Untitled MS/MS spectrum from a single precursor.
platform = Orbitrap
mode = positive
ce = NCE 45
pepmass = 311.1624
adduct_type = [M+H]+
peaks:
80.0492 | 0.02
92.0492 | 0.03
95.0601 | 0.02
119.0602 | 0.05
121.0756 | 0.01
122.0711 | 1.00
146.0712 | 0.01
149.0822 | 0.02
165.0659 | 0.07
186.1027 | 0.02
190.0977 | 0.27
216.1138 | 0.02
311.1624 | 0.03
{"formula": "C16H18N6O", "smiles": "c1ccnc(N2CCN(C(=O)c3cc4c(nn3)CCC4)CC2)n1"}
